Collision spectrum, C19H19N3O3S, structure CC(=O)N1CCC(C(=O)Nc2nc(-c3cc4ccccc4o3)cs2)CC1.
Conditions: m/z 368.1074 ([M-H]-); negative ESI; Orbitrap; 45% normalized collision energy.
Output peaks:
                 Mass    relative abundance            annotation
=================================================================
              57.9752                     8
              71.9908                    22
             152.0823                     3
             181.0399                     2
             194.0927                    45
             198.0587                     3
             214.0200                    27            C11H6N2OS-
             215.0277                   100            C11H7N2OS-
             326.0963                    15          C17H16N3O2S-
             341.0961                     3          C18H17N2O3S-
             368.1069                    22          C19H18N3O3S-
